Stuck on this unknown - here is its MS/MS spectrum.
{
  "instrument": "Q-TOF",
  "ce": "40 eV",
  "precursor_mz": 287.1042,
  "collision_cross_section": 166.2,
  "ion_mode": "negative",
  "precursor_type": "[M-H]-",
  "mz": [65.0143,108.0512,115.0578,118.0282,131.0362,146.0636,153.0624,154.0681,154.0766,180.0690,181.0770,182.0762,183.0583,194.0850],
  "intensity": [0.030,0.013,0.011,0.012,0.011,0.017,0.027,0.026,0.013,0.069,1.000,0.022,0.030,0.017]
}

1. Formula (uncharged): C15H16N2O4
2. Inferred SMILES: COc1ccccc1-n1nccc1C1OCCC1C(=O)O
